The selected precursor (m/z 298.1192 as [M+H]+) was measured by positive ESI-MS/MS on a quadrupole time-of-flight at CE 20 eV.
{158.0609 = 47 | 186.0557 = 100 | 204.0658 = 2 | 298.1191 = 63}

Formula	C16H15N3O3
Fragments	186.0557 C11H8NO2+, 158.0609 C10H8NO+
Groups	amide, alcohol, methoxy, nitrile, benzene ring, pyridine
Smiles	COc1nc(C(=O)N2CC(O)(CC#N)C2)cc2ccccc12
